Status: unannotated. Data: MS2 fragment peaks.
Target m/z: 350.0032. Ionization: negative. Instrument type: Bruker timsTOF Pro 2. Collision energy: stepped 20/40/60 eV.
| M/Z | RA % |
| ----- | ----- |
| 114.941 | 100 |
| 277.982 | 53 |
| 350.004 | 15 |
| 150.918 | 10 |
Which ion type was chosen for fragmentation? [M-H]-
Monoisotopic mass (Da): 351.0099
Precursor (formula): C13H14Cl2NO4S-
For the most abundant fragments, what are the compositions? 277.982 C10H10Cl2NO2S-; 150.918 C4HCl2S-; 114.941 C4ClS-
Peak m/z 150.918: C4HCl2S-
Neutral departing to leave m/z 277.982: C3H4O2
Which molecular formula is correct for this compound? C13H15Cl2NO4S
What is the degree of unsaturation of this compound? 6
Which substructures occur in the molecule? carboxylic acid, amide, thiophene, aryl chloride
Translate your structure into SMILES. O=C(O)CCN(C(=O)c1cc(Cl)sc1Cl)C1CCOCC1
State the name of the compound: 3-[1-(2,5-dichlorothiophen-3-yl)-N-(oxan-4-yl)formamido]propanoic acid
